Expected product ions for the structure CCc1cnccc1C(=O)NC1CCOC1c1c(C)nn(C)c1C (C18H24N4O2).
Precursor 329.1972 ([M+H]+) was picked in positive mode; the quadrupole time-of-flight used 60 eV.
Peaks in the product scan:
106.066 100 C7H8N+
134.061 42 C8H8NO+
78.035 31 C5H4N+
111.092 22 C6H11N2+
77.039 22 C6H5+
79.054 14
123.092 10 C7H11N2+
116.050 10 C8H6N+
133.053 5
80.050 5 C5H6N+
107.050 4
139.087 4 C7H11N2O+
Ion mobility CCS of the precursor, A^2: 183.3
